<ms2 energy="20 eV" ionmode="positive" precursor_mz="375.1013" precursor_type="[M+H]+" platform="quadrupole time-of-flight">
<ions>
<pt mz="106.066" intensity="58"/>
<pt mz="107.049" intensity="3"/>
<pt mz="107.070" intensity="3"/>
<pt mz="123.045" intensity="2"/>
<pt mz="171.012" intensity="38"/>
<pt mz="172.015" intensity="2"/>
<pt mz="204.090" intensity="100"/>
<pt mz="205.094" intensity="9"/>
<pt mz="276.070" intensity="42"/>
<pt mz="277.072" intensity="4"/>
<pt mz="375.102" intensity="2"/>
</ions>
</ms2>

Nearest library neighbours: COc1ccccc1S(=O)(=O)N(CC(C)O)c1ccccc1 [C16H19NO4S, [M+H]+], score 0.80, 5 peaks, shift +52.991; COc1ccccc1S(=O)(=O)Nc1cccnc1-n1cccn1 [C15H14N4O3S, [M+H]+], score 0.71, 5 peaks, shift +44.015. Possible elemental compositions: C18H18N2O5S (+1.0 ppm), C10H17ClF6N4O2 (-1.1 ppm), C17H20ClFO6 (+2.1 ppm), C14H11F5N6O (+6.9 ppm), C22H18N2S2 (+7.7 ppm); 148 CHNOPSFCl formulas within 10 ppm. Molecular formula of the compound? C18H18N2O5S. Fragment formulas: 276.070 C14H14NO3S+, 204.090 C11H12N2O2+, 171.012 C7H7O3S+, 106.066 C7H8N+. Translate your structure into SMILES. COc1ccc(S(=O)(=O)Nc2ccc(CN3C(=O)CCC3=O)cc2)cc1.
